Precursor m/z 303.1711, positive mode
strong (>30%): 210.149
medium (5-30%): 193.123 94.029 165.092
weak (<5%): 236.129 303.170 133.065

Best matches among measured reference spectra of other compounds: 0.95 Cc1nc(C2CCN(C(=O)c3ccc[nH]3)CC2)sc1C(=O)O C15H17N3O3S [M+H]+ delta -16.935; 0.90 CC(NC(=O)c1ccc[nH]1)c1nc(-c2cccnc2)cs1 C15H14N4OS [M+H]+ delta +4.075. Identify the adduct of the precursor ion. [M+H]+. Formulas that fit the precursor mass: C9H24ClFN6O2 (+1.6 ppm), C8H24FN6O3P (+2.2 ppm), C17H22N2O3 (+2.6 ppm), C15H24F2N2S (+3.3 ppm), C12H20F2N6O (-9.4 ppm); 21 CHNOPSFCl formulas within 10 ppm. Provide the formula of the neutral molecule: C17H22N2O3. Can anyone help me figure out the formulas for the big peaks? 236.129 C13H18NO3+, 210.149 C12H20NO2+, 193.123 C12H17O2+, 165.092 C10H13O2+, 94.029 C5H4NO+. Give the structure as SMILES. CCOc1cc(CCCNC(=O)c2ccc[nH]2)ccc1OC. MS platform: Bruker timsTOF Pro 2. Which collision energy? 20 eV. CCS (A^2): 165.5.
